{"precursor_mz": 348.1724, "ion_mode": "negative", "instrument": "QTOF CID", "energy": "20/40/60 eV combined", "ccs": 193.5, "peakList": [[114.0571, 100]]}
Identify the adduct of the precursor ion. [M-H]-
Formulas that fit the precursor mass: C18H24FN3O3 (-1.4 ppm), C15H25F2N3O4 (-4.7 ppm), C14H28FN5S2 (+7.6 ppm); 39 CHNOPSFCl formulas within 10 ppm
Which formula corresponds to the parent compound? C18H24FN3O3
Peak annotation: 114.0571 C5H8NO2-
Translate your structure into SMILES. O=C(O)C1CCCN1CCC(=O)N1CCN(c2ccc(F)cc2)CC1
